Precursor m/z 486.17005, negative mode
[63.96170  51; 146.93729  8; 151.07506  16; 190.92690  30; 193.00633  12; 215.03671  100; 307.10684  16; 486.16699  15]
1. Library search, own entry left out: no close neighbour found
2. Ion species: [M-H]-
3. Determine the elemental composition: C24H29N3O6S
4. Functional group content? amide; sulfone; methoxy; benzene ring; morpholine; imidazole
5. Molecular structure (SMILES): COc1cc(CS(=O)(=O)c2nc3ccccc3n2CC(=O)N2CC(C)OC(C)C2)cc(OC)c1
6. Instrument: Orbitrap ID-X
7. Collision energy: NCE 20%
